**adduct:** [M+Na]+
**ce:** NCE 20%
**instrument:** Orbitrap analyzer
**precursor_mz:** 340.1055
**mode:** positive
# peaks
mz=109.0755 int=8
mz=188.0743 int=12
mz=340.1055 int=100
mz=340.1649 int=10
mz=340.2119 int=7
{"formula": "C19H15N3O2", "smiles": "COc1cccc(-c2cc3nc(-c4ccccc4)cc(=O)n3[nH]2)c1"}
